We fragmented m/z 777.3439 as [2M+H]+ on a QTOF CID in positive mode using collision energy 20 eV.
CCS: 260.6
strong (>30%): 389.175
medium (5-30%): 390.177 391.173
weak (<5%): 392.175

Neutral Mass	388.1666
Formula	C20H25ClN4O2
Rdbe	10
